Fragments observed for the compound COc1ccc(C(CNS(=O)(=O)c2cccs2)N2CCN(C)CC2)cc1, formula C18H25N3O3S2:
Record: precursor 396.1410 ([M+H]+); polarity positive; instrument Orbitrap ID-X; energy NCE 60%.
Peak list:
58.0648|7 98.9896|31 101.1070|59 105.0569|5 117.0570|32 121.0645|12 133.0519|68 134.0598|56 146.9566|71 148.0755|100
149.0833|90 203.0526|27
